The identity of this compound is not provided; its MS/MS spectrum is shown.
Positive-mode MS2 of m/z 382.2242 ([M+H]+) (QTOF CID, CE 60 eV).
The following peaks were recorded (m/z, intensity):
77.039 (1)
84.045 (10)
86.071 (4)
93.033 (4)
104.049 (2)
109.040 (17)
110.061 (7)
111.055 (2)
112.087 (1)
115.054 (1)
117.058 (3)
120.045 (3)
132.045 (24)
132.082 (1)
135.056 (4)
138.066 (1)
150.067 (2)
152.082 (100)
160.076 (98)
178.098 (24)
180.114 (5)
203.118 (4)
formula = C21H27N5O2
name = 2-{3-[4-(4-ethoxy-6-methylpyrimidin-2-yl)piperazin-1-yl]propyl}-1,3-benzoxazole
smiles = CCOc1cc(C)nc(N2CCN(CCCc3nc4ccccc4o3)CC2)n1
